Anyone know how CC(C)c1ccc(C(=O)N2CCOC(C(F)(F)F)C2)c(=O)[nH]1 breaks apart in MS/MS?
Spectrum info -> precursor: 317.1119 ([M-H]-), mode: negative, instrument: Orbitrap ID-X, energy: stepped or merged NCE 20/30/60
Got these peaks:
317.111/1.000(C14H16F3N2O3-) 180.066/0.520 68.995/0.318(CF3-) 136.076/0.247(C8H10NO-) 219.113/0.151(C12H15N2O2-) 84.045/0.120(C4H6NO-) 247.108/0.086(C13H15N2O3-) 66.034/0.074(C4H4N-) 94.029/0.063(C5H4NO-) 229.098/0.050(C13H13N2O2-) 108.045/0.039 205.098/0.034(C11H13N2O2-) 201.103/0.032(C12H13N2O-) 273.085/0.023(C12H12F3N2O2-)
